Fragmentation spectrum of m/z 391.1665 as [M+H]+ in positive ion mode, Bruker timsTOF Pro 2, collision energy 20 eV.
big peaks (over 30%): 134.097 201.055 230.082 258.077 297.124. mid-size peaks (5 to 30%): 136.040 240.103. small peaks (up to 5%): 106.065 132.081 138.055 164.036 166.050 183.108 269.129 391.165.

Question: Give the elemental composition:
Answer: C23H22N2O4
Question: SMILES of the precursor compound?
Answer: O=C(NCC(=O)N1CCCc2ccccc21)c1occc1COc1ccccc1
